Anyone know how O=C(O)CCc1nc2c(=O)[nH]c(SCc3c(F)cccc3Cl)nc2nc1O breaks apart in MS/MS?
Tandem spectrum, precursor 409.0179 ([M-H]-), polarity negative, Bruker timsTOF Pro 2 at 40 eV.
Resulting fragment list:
# m/z, intensidad, asignación
191.0571, 8, C8H7N4O2-
193.9906, 5, 
221.0137, 58, C8H5N4O2S-
222.0222, 100, 
235.0479, 6, C9H7N4O4-
311.0338, 14, 
312.0419, 9, 
313.0486, 7, 
Collision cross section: 193.2
